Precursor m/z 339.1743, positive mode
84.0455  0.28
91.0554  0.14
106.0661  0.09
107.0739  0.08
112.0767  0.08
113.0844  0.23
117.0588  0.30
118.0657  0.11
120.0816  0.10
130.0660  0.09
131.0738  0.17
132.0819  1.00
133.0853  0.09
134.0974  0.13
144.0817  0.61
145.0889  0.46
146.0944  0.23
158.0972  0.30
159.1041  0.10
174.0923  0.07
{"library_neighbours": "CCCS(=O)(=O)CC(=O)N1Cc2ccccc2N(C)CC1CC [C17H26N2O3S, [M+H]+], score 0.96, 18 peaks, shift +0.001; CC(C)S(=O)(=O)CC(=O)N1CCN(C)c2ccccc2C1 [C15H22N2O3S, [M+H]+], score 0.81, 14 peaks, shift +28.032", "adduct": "[M+H]+", "formula": "C17H26N2O3S", "fragments": "158.0972 C11H12N+; 145.0889 C10H11N+; 144.0817 C10H10N+; 132.0819 C9H10N+; 131.0738 C9H9N+; 117.0588 C8H7N+; 113.0844 C6H11NO+; 84.0455 C4H6NO+", "groups": "amide, sulfone, aniline nitrogen, benzene ring", "smiles": "CCC1CN(C)c2ccccc2CN1C(=O)CS(=O)(=O)C(C)C", "name": "1-(3-ethyl-1-methyl-2,3,4,5-tetrahydro-1H-1,4-benzodiazepin-4-yl)-2-(propane-2-sulfonyl)ethan-1-one", "instrument": "Bruker timsTOF Pro 2", "collision_energy": "60 eV", "ccs": "174.3"}
